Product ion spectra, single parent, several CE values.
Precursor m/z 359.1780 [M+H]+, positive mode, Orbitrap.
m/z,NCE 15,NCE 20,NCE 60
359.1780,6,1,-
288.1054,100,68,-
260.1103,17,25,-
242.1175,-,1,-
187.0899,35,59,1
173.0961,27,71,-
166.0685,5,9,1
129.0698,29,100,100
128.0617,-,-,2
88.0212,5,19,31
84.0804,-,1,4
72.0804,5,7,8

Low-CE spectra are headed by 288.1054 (C16H18NO2S+); high-CE spectra are headed by 129.0698 (C10H9+).
{"fragments": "288.1054 C16H18NO2S+; 260.1103 C15H18NOS+; 187.0899 C8H15N2OS+; 173.0961 C12H13O+; 129.0698 C10H9+; 88.0212 C3H6NS+", "formula": "C20H26N2O2S", "smiles": "O=C(CC1CCc2ccccc2C1)N1CSCC1C(=O)N1CCCC1"}
